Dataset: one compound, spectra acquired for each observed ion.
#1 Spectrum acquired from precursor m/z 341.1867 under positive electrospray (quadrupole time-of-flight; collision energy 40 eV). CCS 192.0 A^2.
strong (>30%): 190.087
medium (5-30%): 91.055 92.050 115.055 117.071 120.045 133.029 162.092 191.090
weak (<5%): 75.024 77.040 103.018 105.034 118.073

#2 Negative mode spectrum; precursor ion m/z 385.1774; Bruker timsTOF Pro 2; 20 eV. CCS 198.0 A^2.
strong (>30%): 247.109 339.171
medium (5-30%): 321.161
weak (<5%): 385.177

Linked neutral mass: 340.1794 from 341.1867 as [M+H]+; 340.1792 from 385.1774 as [M+HCOO]-
{"formula": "C20H24N2O3", "fragments": "from the [M+HCOO]- precursor, 339.171 C20H23N2O3-, 321.161 C20H21N2O2-, 247.109 C13H15N2O3-", "smiles": "CCCNC(=O)c1cccc(C(=O)NCC(O)Cc2ccccc2)c1"}
